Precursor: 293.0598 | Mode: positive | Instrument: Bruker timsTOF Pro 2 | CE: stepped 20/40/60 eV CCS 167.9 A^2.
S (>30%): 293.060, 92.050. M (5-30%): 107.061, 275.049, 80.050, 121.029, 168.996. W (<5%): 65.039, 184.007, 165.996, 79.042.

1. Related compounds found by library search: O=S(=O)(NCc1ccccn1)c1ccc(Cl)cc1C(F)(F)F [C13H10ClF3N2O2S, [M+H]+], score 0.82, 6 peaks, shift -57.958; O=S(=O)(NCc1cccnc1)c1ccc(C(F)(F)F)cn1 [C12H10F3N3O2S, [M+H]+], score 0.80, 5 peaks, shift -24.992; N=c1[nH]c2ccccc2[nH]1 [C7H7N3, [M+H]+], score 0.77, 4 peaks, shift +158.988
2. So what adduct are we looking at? [M+H]+
3. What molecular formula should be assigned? C13H12N2O4S
4. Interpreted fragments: 275.049 C13H11N2O3S+; 121.029 C7H5O2+; 107.061 C6H7N2+; 92.050 C6H6N+; 80.050 C5H6N+
5. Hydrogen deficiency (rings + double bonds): 9
6. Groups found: carboxylic acid, sulfonamide, benzene ring, pyridine
7. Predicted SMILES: c1ccnc(CNS(=O)(=O)c2ccc(C(=O)O)cc2)c1
